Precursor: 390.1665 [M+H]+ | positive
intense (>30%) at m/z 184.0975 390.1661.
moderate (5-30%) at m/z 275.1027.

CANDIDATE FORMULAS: C19H23N3O6 (+1.4 ppm), C18H28ClNO6 (-3.3 ppm), C12H26ClF2N7OS (+4.1 ppm); 100 CHNOPSFCl formulas within 10 ppm
FORMULA: C19H23N3O6
PRECURSOR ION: C19H24N3O6+
FRAGMENTS: 275.1027 C14H15N2O4+, 184.0975 C9H14NO3+
SMILES: C(CC(=O)N1CCCC1C(=O)O)Cn1cnc2cc(OC)c(OC)cc2c1=O
NAME: (2R)-1-[4-(6,7-dimethoxy-4-oxo-3,4-dihydroquinazolin-3-yl)butanoyl]pyrrolidine-2-carboxylic acid
INSTRUMENT: Bruker timsTOF Pro 2
COLLISION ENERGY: 20 eV
CCS: 188.5
